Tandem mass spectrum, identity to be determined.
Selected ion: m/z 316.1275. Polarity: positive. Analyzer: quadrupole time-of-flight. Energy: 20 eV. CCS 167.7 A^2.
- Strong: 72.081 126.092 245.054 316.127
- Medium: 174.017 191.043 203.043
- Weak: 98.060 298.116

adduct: [M+H]+
formula: C14H16F3N3O2
groups: amide, pyridine, pyrrolidine, trifluoromethyl
smiles: O=C(NCCC(=O)N1CCCC1)c1cnccc1C(F)(F)F
name: N-[3-oxo-3-(pyrrolidin-1-yl)propyl]-4-(trifluoromethyl)pyridine-3-carboxamide
